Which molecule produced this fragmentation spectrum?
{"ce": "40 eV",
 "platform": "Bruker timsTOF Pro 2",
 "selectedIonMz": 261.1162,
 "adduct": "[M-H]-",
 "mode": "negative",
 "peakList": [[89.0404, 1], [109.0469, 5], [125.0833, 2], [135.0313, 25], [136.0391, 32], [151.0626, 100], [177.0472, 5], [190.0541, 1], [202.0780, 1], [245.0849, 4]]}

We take [M-H]-, so the intact neutral weighs 261.1162 + 1.0073 = 262.1235 Da.
10 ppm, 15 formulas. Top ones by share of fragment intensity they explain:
C5H17ClF2N8 +0.8 ppm, 5%
C13H15FN4O +1.9 ppm, 95%
C10H16F2N4O2 -2.5 ppm, 79%
C7H17F3N4O3 -6.9 ppm, 3%
C8H18N6O2S +8.7 ppm, 77%
Assigned: C13H15FN4O; ppm error +1.9; rings + double bonds 8.
Product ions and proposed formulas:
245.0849 C12H10FN4O-, loss of CH4
151.0626 C6H7N4O-, loss of C7H7F
136.0391 C5H4N4O-, loss of C8H10F
135.0313 C5H3N4O-, loss of C8H11F
109.0469 C7H6F-, loss of C6H8N4O
Annotated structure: 5-fluoro-2-methyl-N-[5-(propan-2-yl)-4H-1,2,4-triazol-3-yl]benzamide (C13H15FN4O), c1cc(F)cc(C(=O)Nc2nnc(C(C)C)[nH]2)c1C
